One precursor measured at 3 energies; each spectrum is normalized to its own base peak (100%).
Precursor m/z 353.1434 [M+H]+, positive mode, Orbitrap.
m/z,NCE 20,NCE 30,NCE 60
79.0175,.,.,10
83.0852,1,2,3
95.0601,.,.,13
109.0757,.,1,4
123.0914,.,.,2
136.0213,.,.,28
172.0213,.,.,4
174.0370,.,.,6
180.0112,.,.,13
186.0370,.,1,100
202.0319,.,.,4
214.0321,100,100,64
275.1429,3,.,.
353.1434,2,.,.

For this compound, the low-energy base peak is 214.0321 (C12H8NOS+) and the high-energy base peak is 186.0370 (C11H8NS+).
Fragments	214.0321 C12H8NOS+; 186.0370 C11H8NS+; 136.0213 C7H6NS+; 95.0601 C5H7N2+
Formula	C19H20N4OS
Smiles	Cc1[nH]ncc1CCCNCc1ccc(-c2nc3ccccc3s2)o1
